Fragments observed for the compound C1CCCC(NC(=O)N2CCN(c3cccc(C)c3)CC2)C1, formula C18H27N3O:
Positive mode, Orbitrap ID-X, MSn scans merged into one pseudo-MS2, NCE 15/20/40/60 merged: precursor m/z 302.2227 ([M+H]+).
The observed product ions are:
s (30-100%): 134.096 [C9H12N+], 177.139 [C11H17N2+]
m (5-30%): 44.049 [C2H6N+], 65.038 [C5H5+], 91.054 [C7H7+], 118.065 [C8H8N+], 119.073 [C8H9N+]
w (0-5%): 92.062 [C7H8+], 117.057 [C8H7N+], 120.081 [C8H10N+], 132.081 [C9H10N+], 160.112 [C11H14N+], 175.123 [C11H15N2+]
